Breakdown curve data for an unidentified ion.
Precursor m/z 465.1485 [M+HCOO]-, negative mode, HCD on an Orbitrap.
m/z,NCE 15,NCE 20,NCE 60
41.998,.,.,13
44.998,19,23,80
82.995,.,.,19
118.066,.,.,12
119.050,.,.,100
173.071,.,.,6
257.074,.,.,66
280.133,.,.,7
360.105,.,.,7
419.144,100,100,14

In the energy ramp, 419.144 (C24H23N2O3S-) starts as the base peak and 119.050 (C8H7O-) ends as it.
fragments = 419.144 C24H23N2O3S-; 257.074 C14H13N2OS-; 119.050 C8H7O-; 118.066 C8H8N-; 82.995 C4H3S-; 41.998 CNO-
formula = C24H24N2O3S
smiles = COc1ccc(CCC(=O)Nc2ccc3c(c2)CN(C(=O)c2cccs2)CC3)cc1
